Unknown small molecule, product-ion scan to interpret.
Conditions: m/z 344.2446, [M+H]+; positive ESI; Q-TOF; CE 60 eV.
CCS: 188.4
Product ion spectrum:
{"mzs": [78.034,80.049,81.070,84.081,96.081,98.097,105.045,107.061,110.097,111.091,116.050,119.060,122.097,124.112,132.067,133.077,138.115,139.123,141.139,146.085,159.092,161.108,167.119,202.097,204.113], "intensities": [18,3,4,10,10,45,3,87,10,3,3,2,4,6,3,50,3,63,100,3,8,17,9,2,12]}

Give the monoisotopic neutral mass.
343.2372
Elemental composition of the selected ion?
C19H30N5O+
List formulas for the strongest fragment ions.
141.139 C8H17N2+; 139.123 C8H15N2+; 107.061 C6H7N2+
Determine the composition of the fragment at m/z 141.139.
C8H17N2+
What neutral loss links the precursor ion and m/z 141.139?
C11H13N3O
Any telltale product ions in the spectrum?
84.081 = tetrahydropyridinium (piperidine type)
Top-ranked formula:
C19H29N5O
IHD?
8
Substructure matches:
tertiary amine; aniline nitrogen; urea; pyridine; piperidine; piperazine
Structural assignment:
O=C(NC1CCN(c2ccccn2)CC1)N1CCN2CCCCC2C1
